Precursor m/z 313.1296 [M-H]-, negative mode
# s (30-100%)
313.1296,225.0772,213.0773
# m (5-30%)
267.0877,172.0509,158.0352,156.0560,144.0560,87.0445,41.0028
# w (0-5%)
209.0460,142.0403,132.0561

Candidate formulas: C11H18F4N4O2 (+0.9 ppm), C13H24F2O4S (+1.7 ppm), C16H21ClF2N2 (+2.4 ppm), C16H18N4O3 (-3.2 ppm), C9H23N4O6P (+4.3 ppm); 20 CHNOPSFCl formulas within 5 ppm. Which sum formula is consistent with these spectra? C16H18N4O3. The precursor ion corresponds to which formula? C16H17N4O3-. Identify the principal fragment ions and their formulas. 267.0877 C14H11N4O2-, 225.0772 C12H9N4O-, 213.0773 C11H9N4O-, 209.0460 C11H5N4O-, 87.0445 C4H7O2-, 41.0028 C2HO-. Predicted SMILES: CCOC(=O)CCc1c(C)[nH]n(-c2nc3ccccc3[nH]2)c1=O. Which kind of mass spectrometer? Orbitrap ID-X. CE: NCE 20/45/60 merged.
